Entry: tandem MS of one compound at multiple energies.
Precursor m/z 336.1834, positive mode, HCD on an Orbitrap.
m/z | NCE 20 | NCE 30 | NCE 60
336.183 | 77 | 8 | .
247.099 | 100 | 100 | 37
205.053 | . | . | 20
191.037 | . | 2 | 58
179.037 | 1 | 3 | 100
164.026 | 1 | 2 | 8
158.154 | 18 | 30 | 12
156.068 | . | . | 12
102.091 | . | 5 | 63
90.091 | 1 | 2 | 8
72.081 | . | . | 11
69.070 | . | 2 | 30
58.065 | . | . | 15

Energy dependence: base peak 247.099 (C14H16ClN2+) at low CE -> 179.037 (C9H8ClN2+) at high CE.
adduct: [M+H]+
formula: C18H26ClN3O
class: Organoheterocyclic compounds > Quinolines and derivatives > Aminoquinolines and derivatives
name: Hydroxychloroquine
smiles: c1(NC(C)CCCN(CC)CCO)ccnc2cc(Cl)ccc12
